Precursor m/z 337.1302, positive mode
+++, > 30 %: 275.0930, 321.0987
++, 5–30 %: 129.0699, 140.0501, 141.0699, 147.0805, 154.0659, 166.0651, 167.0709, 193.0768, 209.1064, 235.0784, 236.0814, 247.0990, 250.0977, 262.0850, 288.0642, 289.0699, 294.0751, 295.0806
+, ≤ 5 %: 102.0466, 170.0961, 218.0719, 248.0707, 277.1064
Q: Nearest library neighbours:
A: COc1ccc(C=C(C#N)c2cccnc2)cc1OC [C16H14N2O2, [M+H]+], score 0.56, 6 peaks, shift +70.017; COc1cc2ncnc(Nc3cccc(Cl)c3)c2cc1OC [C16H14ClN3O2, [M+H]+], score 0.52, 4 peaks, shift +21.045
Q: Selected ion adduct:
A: [M+H]+
Q: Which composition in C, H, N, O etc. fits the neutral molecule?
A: C18H16N4O3
Q: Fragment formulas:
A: 321.0987 C17H13N4O3+, 295.0806 C15H11N4O3+, 294.0751 C15H10N4O3+, 289.0699 C16H9N4O2+, 275.0930 C16H11N4O+
Q: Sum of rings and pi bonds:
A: 13
Q: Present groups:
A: benzene ring, furan, pyrimidine
Q: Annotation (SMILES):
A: CC(C)c1ccc(-c2cc3nc4c(=O)[nH]c(=O)n(C)c4nc3o2)cc1
Q: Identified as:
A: 1-methyl-7-[4-(propan-2-yl)phenyl]-1H,2H,3H,4H-furo[3,2-g]pteridine-2,4-dione
Q: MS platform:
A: Bruker timsTOF Pro 2
Q: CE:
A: 60 eV
Q: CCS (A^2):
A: 184.0
